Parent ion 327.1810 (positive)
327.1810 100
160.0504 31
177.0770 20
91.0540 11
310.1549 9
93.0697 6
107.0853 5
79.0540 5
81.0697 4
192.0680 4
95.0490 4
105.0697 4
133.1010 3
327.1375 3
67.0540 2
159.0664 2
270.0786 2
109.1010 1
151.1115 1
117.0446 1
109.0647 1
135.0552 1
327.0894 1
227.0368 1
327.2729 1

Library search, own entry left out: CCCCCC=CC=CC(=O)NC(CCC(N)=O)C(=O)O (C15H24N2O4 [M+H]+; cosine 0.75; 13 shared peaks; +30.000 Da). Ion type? [M+H]+. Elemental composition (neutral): C18H22N4O2. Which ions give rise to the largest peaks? 177.0770 C8H9N4O+; 160.0504 C8H6N3O+; 91.0540 C7H7+. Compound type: Pyrrolopyridines. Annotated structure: NC(=O)c1cnc2[nH]ccc2c1NC1C2CC3CC1CC(O)(C3)C2. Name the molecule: Peficitinib. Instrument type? Orbitrap ID-X. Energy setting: NCE 20/60 merged.
